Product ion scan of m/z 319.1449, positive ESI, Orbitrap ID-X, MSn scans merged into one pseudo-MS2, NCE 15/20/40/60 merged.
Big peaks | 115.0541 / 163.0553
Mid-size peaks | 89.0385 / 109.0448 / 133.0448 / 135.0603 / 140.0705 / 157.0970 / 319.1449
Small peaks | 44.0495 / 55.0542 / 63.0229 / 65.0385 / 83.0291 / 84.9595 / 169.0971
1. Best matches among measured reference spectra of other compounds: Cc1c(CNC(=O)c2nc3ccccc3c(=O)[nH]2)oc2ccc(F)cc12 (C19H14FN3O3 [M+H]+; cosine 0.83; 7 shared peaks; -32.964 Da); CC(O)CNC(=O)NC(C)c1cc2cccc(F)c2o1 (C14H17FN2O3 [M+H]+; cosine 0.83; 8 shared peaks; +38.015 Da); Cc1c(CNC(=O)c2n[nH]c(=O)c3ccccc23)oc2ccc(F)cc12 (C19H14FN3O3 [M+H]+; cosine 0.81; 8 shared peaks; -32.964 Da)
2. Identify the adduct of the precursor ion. [M+H]+
3. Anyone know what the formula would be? C17H19FN2O3
4. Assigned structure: Cc1c(CNC(=O)C2CCN(C)C(=O)C2)oc2ccc(F)cc12
